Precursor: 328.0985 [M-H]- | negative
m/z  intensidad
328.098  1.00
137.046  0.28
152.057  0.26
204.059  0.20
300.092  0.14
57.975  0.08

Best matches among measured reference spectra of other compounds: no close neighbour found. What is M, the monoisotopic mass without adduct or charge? 329.1059. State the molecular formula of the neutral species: C14H15N7OS. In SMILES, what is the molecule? CC(C(=O)Nc1nnc(CCc2ccccc2)s1)n1cnnn1. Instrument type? Orbitrap ID-X. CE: NCE 20%.
